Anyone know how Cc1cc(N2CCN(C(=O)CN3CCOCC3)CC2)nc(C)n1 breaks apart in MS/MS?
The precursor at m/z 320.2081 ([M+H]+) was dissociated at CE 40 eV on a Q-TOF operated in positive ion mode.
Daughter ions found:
moz=100.077 h=100, moz=136.088 h=3, moz=137.095 h=4, moz=150.104 h=8, moz=191.130 h=2, moz=193.146 h=8, moz=221.140 h=13
CCS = 183.5
